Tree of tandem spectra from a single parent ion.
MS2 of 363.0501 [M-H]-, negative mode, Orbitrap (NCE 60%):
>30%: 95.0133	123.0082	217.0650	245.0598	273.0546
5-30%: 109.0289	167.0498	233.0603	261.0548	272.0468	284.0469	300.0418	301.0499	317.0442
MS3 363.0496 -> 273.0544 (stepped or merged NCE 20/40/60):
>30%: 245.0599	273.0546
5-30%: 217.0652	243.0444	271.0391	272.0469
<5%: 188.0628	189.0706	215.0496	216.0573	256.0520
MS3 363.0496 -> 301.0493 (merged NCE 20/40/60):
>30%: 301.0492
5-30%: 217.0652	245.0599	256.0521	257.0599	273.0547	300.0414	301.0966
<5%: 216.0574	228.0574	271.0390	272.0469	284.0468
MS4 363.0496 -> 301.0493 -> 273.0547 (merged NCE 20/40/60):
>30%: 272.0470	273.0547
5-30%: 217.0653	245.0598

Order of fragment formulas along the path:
C20H11O7- -(C2H2O4)-> C18H9O3-
C20H11O7- -(CH2O3)-> C19H9O4- -(CO)-> C18H9O3-
Question: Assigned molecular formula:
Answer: C20H12O7
Question: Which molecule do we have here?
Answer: Gallein
Question: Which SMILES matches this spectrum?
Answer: O=C1OC2(c3ccccc31)c1ccc(O)c(O)c1Oc1c2ccc(O)c1O
